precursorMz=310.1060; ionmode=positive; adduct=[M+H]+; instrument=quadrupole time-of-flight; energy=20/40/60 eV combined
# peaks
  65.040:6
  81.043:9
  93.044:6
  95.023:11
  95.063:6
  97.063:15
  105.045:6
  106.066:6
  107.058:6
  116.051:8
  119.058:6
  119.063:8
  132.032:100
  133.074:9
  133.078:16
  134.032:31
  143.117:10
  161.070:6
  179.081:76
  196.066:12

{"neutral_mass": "309.0993", "formula": "C13H16ClN5O2", "smiles": "Cc1n[nH]c(NC(=O)C2CCCOC2c2ccn[nH]2)c1Cl"}
